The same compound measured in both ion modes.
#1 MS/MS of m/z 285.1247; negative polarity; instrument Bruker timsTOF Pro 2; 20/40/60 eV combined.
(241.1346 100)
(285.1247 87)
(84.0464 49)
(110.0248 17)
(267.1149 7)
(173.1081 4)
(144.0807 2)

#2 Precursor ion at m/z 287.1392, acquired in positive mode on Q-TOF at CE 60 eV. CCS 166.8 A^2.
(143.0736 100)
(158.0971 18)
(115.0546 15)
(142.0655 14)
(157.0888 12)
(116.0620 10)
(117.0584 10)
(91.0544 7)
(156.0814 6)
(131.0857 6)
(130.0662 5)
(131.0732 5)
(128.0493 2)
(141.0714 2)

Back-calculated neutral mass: 286.1320 from 285.1247 as [M-H]-; 286.1319 from 287.1392 as [M+H]+.
Formula	C16H18N2O3
Fragments	from the [M-H]- precursor, 267.1149 C16H15N2O2-; 241.1346 C15H17N2O-; 173.1081 C11H13N2-; 110.0248 C5H4NO2-; 84.0464 C4H6NO-
Smiles	Cc1ccc2c(CCNC(=O)C3CC3C(=O)O)c[nH]c2c1
